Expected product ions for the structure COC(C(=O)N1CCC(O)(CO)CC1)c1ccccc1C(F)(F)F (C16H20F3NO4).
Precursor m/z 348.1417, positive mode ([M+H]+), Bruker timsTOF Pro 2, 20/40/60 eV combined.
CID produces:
m/z	130.086	155.031	159.042	189.053	270.111	288.121	316.115	348.142
RA	9	8	26	9	8	100	10	20
ann	C6H12NO2+	C8H5F2O+	C8H6F3+	C9H8F3O+	C14H15F3NO+	C14H17F3NO2+	C15H17F3NO3+	C16H21F3NO4+
